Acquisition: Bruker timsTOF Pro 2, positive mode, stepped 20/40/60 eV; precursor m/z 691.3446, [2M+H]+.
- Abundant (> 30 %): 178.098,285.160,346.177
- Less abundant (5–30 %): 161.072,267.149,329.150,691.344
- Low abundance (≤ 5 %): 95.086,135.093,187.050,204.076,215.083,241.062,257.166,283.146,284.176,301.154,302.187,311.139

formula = C18H23N3O4
rdbe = 9
smiles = NC(=O)N1CCc2ccc(NC(=O)C3(C(=O)O)CCCCCC3)cc21
